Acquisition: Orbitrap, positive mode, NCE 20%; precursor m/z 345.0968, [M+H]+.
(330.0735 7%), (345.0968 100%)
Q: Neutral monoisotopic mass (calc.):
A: 344.0896
Q: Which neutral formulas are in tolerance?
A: C18H16O7 (-0.2 ppm), C9H13ClF4N8 (+2.2 ppm), C13H19F3O5S (-2.9 ppm), C15H17FO8 (-3.6 ppm); 50 CHNOPSFCl formulas within 5 ppm
Q: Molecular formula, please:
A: C18H16O7
Q: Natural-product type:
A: Shikimates and Phenylpropanoids > Flavonoids > Flavones
Q: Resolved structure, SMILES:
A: COc1ccc(-c2cc(=O)c3c(O)c(OC)c(O)cc3o2)cc1OC
Q: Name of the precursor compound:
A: Eupatilin
